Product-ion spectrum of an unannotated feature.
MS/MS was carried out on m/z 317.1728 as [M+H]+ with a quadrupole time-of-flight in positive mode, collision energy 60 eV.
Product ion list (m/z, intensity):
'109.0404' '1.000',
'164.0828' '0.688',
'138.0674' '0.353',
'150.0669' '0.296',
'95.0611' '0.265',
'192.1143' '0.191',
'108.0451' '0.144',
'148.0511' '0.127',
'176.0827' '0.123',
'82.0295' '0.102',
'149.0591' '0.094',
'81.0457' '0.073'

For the [M+H]+ case the neutral comes to 317.1728 - 1.0073 = 316.1655 Da.
Against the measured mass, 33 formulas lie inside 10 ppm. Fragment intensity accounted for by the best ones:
C12H21FN6O3 -1.2 ppm, 96%
C15H20N6O2 +2.4 ppm, 100%
C13H25N4O3P -2.9 ppm, 96%
C10H21ClN10 +5.1 ppm, 97%
C12H24N6O2S -8.3 ppm, 93%
In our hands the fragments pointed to C15H20N6O2: +2.4 ppm, RDBE 9.
With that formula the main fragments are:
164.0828 C8H10N3O+, loss of C7H11N3O
150.0669 C7H8N3O+, loss of C8H13N3O
138.0674 C6H8N3O+, loss of C9H13N3O
109.0404 C5H5N2O+, loss of C10H16N4O
95.0611 C5H7N2+, loss of C10H14N4O2
Substructures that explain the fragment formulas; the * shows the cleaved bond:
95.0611 *NC1CCCN(*)C1
Our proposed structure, c1cn(C)c(=O)c(N2CCCC(Nc3nccc(OC)n3)C2)n1, matches the formula C15H20N6O2.
